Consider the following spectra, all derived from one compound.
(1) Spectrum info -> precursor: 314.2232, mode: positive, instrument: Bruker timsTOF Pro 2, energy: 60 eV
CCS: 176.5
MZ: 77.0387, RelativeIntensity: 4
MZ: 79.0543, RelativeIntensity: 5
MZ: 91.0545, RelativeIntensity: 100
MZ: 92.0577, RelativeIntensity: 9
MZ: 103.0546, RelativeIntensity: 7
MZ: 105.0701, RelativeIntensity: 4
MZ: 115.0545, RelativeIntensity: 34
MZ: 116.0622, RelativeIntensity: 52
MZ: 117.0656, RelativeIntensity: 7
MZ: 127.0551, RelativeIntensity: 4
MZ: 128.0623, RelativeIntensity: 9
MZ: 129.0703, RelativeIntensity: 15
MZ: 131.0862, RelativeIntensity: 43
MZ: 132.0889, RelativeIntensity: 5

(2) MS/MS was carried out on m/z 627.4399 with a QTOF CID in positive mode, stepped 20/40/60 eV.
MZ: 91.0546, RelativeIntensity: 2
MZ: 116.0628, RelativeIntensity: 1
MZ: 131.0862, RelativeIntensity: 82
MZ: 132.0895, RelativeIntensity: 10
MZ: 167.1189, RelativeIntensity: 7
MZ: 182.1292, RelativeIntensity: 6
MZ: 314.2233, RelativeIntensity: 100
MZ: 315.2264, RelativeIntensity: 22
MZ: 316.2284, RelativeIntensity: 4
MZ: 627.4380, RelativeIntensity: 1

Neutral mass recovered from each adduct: 313.2159 from 314.2232 as [M+H]+; 313.2163 from 627.4399 as [2M+H]+.
formula	C19H27N3O
fragments	from the [2M+H]+ precursor, 314.2233 C19H28N3O+, 182.1292 C9H16N3O+, 167.1189 C9H15N2O+, 131.0862 C10H11+
smiles	CN1CCC2(CCN(C(=O)NCc3ccc(C4CC4)cc3)C2)C1
